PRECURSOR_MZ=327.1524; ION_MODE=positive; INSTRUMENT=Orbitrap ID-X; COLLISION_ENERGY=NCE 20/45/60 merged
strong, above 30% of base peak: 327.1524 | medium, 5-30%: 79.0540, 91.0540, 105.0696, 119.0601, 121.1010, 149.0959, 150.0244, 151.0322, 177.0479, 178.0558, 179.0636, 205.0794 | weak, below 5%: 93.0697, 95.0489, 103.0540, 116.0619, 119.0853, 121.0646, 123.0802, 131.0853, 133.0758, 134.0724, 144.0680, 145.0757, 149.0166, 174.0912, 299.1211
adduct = [M+H]+
formula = C19H22N2OS
smiles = CCn1c(SCCOc2ccc(C)c(C)c2)nc2ccccc21
